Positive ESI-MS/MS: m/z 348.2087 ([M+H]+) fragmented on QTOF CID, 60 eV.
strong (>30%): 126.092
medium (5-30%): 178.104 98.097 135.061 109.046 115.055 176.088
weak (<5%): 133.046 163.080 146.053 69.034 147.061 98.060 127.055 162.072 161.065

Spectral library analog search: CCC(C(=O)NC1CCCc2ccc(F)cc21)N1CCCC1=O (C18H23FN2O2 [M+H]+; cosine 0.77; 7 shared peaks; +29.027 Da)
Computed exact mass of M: 347.2009
Provide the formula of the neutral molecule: C19H26FN3O2
What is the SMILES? CCC(C(=O)NC1CCN(C)C1c1ccc(F)cc1)N1CCCC1=O
